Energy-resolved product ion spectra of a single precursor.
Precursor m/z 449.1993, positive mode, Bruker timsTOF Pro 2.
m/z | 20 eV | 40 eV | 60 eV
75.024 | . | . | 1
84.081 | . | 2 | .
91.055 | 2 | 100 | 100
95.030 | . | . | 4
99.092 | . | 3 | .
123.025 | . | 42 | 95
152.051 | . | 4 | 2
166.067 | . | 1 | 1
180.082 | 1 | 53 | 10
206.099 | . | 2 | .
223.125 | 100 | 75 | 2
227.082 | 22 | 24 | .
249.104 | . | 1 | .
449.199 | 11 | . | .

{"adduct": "[M+H]+", "formula": "C25H25FN4O3", "smiles": "O=C(Nc1cccn(Cc2ccccc2)c1=O)N1CCCN(C(=O)c2ccccc2F)CC1"}
